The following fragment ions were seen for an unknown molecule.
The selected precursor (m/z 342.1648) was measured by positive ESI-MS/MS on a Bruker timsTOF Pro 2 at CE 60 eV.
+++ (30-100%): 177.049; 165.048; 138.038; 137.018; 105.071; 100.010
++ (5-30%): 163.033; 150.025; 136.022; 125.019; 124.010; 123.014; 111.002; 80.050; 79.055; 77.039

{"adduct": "[M+H]+", "fragments": "165.048 C8H9N2S+; 137.018 C6H5N2S+; 105.071 C8H9+", "diagnostic_ions": "77.039 = phenyl", "formula": "C19H23N3OS", "rdbe": "10", "smiles": "Cc1ccc(CC(CO)NCc2c(C3CC3)nc3sccn23)cc1", "name": "2-[({6-cyclopropylimidazo[2,1-b][1,3]thiazol-5-yl}methyl)amino]-3-(4-methylphenyl)propan-1-ol"}
